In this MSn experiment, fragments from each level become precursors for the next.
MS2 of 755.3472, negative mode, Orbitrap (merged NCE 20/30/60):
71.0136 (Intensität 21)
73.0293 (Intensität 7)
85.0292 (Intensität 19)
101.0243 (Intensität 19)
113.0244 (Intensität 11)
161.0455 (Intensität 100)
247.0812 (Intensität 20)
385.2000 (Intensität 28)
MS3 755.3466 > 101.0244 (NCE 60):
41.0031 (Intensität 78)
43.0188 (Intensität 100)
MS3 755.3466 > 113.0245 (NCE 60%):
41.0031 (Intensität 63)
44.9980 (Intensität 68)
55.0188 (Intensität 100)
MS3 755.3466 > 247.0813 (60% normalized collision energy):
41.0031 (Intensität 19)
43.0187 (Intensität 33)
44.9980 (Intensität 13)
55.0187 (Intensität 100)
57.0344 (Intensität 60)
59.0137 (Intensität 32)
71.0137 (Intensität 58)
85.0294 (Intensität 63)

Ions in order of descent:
C37H55O16- -(C33H50O13)-> C4H5O3-
C37H55O16- -(C32H50O13)-> C5H5O3-
C37H55O16- -(C27H40O9)-> C10H15O7-
Q: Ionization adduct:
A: [M+HCOO]-
Q: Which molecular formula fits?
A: C36H54O14
Q: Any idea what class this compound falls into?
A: Steroids and steroid derivatives / Steroid lactones
Q: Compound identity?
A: Strophanthin K
Q: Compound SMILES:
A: COC1CC(OC2CCC3(C=O)C4CCC5(C)C(C6=CC(=O)OC6)CCC5(O)C4CCC3(O)C2)OC(C)C1OC1OC(CO)C(O)C(O)C1O
Q: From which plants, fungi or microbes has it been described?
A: Strophanthus kombe, Adonis tianschanica, Adonis mongolica
